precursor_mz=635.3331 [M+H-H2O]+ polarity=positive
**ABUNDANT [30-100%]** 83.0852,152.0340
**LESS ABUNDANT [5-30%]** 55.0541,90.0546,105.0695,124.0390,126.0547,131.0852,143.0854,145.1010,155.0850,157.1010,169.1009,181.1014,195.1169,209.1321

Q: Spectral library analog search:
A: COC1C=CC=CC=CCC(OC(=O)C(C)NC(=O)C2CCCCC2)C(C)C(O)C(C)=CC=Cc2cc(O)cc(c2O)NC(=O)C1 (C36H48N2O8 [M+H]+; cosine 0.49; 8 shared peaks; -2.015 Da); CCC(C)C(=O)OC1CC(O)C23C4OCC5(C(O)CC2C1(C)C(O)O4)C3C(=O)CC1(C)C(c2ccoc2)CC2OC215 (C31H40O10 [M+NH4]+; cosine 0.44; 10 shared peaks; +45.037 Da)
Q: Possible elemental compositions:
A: C36H48N2O9 (+0.6 ppm), C26H49FN8O8S (-2.2 ppm), C32H47F3N6O3S (-2.8 ppm), C43H45ClN4 (+4.8 ppm); 283 CHNOPSFCl formulas within 5 ppm
Q: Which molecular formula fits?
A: C36H48N2O9
Q: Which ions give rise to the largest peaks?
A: 126.0547 C6H8NO2+; 124.0390 C6H6NO2+; 90.0546 C3H8NO2+; 83.0852 C6H11+; 55.0541 C4H7+
Q: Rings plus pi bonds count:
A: 14
Q: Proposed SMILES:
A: COC1C=CC=CC=CCC(OC(=O)C(C)NC(=O)C2CCCCC2)C(C)C(O)C(C)=CCCC2=C(O)C(=O)C=C(NC(=O)C1)C2=O
Q: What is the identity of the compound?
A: Hydroxymycotrienin A
Q: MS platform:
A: Orbitrap ID-X
Q: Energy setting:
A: NCE 60
